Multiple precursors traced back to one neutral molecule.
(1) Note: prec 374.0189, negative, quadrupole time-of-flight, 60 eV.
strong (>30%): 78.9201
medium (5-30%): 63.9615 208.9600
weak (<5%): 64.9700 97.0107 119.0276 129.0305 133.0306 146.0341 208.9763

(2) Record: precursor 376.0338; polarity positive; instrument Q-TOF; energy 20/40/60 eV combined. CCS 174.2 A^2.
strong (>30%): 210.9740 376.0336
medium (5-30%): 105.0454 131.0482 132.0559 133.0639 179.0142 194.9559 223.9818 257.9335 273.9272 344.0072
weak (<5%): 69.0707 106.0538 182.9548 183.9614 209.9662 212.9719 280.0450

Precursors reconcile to 375.0262 from 374.0189 as [M-H]-; 375.0265 from 376.0338 as [M+H]+.
Formula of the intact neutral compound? C13H18BrN3O3S. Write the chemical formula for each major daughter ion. from the [M+H]+ precursor, 344.0072 C12H15BrN3O2S+; 273.9272 C7H5BrN3O2S+; 257.9335 C7H5BrN3OS+; 194.9559 C7H4BrN2+; 132.0559 C7H6N3+. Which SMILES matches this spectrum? COC(CS(=O)(=O)Nc1ncc2[nH]ccc2c1Br)C(C)C.
